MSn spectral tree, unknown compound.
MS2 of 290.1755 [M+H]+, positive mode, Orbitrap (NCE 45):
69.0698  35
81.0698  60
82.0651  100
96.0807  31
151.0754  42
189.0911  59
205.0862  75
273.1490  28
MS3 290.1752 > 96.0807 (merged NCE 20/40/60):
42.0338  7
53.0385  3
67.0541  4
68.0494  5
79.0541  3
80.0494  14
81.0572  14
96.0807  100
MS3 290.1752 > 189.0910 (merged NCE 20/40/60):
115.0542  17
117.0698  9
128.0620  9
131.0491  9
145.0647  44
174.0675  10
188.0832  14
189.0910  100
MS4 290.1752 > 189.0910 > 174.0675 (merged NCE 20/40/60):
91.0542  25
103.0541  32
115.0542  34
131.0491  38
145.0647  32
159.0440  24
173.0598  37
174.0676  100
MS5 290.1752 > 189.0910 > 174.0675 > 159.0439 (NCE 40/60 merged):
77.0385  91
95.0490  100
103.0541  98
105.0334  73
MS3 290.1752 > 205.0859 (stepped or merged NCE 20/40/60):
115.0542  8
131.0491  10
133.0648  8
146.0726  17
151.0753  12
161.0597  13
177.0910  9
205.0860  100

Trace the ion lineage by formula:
C17H24NO3+ -(C11H14O3)-> C6H10N+
C17H24NO3+ -(C5H11NO)-> C12H13O2+ -(CH3)-> C11H10O2+ -(CH3)-> C10H7O2+
C17H24NO3+ -(C5H11N)-> C12H13O3+
1. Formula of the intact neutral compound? C17H23NO3
2. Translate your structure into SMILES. COc1cc2c(cc1OC)C(=O)C(CC1CCNCC1)C2
